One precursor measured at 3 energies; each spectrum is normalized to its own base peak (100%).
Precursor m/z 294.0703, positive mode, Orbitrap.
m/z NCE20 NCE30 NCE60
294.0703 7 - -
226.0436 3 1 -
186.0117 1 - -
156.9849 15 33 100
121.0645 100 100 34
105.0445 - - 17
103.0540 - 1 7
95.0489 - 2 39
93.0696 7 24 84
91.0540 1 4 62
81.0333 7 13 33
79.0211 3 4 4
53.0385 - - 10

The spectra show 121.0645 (C8H9O+) as the strongest signal at low energy, with 156.9849 (C7H3ClFO+) taking its place at high energy.
Which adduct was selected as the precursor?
[M+H-H2O]+
Peak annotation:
156.9849 C7H3ClFO+, 121.0645 C8H9O+, 95.0489 C6H7O+, 93.0696 C7H9+, 91.0540 C7H7+, 81.0333 C5H5O+
Formula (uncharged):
C15H15ClFNO3
Structure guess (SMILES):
CC(O)(CNC(=O)c1c(F)cccc1Cl)Cc1ccco1
